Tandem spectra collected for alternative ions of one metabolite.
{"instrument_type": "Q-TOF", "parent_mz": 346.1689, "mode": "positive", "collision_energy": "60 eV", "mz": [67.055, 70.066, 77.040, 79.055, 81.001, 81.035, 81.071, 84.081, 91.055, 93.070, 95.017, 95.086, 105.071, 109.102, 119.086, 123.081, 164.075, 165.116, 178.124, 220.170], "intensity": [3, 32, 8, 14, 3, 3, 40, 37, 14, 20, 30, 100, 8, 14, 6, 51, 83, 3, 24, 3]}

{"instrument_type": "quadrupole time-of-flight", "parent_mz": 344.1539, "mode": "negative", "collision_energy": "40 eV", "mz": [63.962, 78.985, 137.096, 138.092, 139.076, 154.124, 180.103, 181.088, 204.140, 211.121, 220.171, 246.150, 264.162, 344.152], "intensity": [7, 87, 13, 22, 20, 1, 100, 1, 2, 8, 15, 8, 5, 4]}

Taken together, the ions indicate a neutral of 345.1616 from 346.1689 as [M+H]+; 345.1612 from 344.1539 as [M-H]-.
Give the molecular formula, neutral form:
C16H27NO5S
Major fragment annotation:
from the [M-H]- precursor, 220.171 C14H22NO-, 180.103 C10H14NO2-, 139.076 C8H11O2-, 138.092 C8H12NO-, 78.985 CH3O2S-
Compound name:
2-(1-{2-[(2R)-2-(methanesulfonylmethyl)pyrrolidin-1-yl]-2-oxoethyl}cyclohexyl)acetic acid
Suggested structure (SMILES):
CS(=O)(=O)CC1CCCN1C(=O)CC1(CC(=O)O)CCCCC1
